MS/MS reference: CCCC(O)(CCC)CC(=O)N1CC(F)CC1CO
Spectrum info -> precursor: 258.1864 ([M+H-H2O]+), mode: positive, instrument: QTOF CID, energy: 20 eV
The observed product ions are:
69.071/52 (C5H9+)
97.102/61 (C7H13+)
102.072/280 (C5H9FN+)
111.117/56 (C8H15+)
120.083/1000 (C5H11FNO+)
139.113/72 (C9H15O+)
146.062/126 (C6H9FNO2+)
258.187/437 (C14H25FNO2+)
